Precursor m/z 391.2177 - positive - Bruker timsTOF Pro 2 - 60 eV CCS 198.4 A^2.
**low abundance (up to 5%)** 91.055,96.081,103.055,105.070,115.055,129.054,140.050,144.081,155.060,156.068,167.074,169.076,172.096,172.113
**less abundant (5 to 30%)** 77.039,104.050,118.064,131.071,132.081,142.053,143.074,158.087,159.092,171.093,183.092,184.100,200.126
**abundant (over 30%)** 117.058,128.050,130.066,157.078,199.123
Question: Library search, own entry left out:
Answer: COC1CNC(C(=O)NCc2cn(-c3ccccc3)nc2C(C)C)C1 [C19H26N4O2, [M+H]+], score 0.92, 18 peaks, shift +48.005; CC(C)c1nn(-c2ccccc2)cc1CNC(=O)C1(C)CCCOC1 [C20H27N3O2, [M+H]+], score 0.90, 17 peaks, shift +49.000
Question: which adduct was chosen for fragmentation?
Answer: [M+H]+
Question: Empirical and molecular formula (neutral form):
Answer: C20H30N4O2S
Question: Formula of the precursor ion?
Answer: C20H31N4O2S+
Question: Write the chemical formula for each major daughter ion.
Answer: 199.123 C13H15N2+, 171.093 C11H11N2+, 159.092 C10H11N2+, 157.078 C10H9N2+, 128.050 C9H6N+
Question: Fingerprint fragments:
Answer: 77.039 = phenyl
Question: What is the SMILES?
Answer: CC(C)c1nn(-c2ccccc2)cc1CNC1CCCCC1NS(C)(=O)=O
Question: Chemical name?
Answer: N-[2-({[1-phenyl-3-(propan-2-yl)-1H-pyrazol-4-yl]methyl}amino)cyclohexyl]methanesulfonamide
